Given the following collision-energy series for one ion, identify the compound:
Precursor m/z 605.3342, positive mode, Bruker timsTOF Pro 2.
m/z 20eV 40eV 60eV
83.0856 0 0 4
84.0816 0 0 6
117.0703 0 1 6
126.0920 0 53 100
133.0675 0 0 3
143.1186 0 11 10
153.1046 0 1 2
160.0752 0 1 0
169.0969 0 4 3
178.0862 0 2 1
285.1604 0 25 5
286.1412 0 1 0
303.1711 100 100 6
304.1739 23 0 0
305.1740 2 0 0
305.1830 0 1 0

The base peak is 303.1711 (C17H23N2O3+) when the collision energy is low and 126.0920 (C7H12NO+) when it is high.
ADDUCT: [2M+H]+
FORMULA: C17H22N2O3
SMILES: CC1(C)NC(=O)CCC1NC(=O)C1(O)Cc2ccccc2C1
